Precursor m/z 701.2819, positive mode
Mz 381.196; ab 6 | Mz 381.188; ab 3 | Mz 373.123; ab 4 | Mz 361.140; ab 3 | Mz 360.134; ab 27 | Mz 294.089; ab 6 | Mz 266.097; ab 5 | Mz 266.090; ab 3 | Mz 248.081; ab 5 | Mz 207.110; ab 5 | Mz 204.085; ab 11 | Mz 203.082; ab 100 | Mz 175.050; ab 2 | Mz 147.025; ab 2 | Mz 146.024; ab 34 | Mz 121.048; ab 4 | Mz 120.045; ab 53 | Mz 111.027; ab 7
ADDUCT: [2M+H]+
NEUTRAL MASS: 350.1379
FORMULA: C19H18N4O3
FRAGMENTS: 294.089 C16H12N3O3+; 248.081 C15H10N3O+; 203.082 C11H11N2O2+; 146.024 C8H4NO2+; 120.045 C7H6NO+
GROUPS: amide, lactam, urea, benzene ring
SMILES: O=C1CN(C(=O)c2ccc(NC(=O)NC3CC3)cc2)c2ccccc2N1
INSTRUMENT: Bruker timsTOF Pro 2
COLLISION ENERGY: 60 eV
CCS: 255.4
